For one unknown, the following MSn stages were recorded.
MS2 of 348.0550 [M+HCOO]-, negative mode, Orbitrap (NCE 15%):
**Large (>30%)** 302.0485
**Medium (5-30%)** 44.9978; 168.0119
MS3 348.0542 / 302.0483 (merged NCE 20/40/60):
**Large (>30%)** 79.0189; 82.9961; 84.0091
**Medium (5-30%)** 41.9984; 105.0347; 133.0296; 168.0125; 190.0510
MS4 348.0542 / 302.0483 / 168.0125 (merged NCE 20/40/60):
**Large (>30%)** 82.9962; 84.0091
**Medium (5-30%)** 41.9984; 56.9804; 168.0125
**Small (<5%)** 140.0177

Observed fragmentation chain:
C16H14NO6S-, minus CH2O2 gives C15H12NO4S-, minus C8H6O2 gives C7H6NO2S-
- From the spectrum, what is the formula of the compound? C15H13NO4S
- Enter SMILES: O=C(NCC(O)c1ccc(-c2ccco2)o1)c1cccs1
